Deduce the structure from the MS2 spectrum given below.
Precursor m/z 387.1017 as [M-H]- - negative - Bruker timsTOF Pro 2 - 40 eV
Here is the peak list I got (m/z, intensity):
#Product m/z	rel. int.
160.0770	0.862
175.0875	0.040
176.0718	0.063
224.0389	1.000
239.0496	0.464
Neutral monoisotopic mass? 388.1093
Elemental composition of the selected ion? C19H19N2O5S-
Annotated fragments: 239.0496 C10H11N2O3S-, 224.0389 C10H10NO3S-, 160.0770 C10H10NO-
Fragment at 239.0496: C10H11N2O3S-
How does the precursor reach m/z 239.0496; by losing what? C9H8O2
Neutral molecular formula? C19H20N2O5S
Anyone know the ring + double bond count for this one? 11
Groups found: carboxylic acid, lactam, sulfonamide, benzene ring
Connectivity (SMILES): O=C(O)C(Cc1ccccc1)NS(=O)(=O)c1ccc(N2CCCC2=O)cc1
Title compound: (2R)-2-[4-(2-oxopyrrolidin-1-yl)benzenesulfonamido]-3-phenylpropanoic acid
